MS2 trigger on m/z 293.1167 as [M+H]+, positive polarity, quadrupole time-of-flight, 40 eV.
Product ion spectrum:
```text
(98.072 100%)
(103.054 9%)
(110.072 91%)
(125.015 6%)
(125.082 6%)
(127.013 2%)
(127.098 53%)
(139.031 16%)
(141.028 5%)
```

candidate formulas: C14H17ClN4O (+1.1 ppm), C12H13FN6O2 (+3.5 ppm), C12H22ClN2O2P (-4.5 ppm); 39 CHNOPSFCl formulas within 10 ppm
formula: C14H17ClN4O
precursor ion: C14H18ClN4O+
fragments: 127.098 C5H11N4+; 110.072 C5H8N3+; 98.072 C4H8N3+
diagnostic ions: 125.015 = chlorobenzyl
smiles: Cc1nnc(CNC(=O)CCc2cccc(Cl)c2)n1C
